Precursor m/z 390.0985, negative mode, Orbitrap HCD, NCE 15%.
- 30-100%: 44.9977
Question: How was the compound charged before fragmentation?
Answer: [M+HCOO]-
Question: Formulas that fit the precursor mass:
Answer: C13H25ClFNO2S2 (+1.1 ppm), C19H17F2NOS (+1.2 ppm), C14H21ClN3O3P (-1.8 ppm), C15H21Cl2N3O2 (-2.3 ppm); 40 CHNOPSFCl formulas within 5 ppm
Question: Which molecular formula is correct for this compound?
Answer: C15H21Cl2N3O2
Question: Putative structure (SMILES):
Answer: CN1CCOC(CNC(=O)NCCc2cc(Cl)cc(Cl)c2)C1
